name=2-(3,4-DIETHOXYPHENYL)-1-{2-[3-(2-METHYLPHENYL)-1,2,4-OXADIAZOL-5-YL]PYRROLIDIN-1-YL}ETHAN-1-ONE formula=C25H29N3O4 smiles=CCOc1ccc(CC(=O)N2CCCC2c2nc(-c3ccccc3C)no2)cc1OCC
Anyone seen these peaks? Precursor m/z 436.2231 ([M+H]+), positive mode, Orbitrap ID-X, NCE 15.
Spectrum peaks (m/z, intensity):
{"ms2": {"436.2238": 17, "304.1546": 12, "276.1595": 52, "230.1287": 17, "179.1064": 4, "70.0646": 100}}
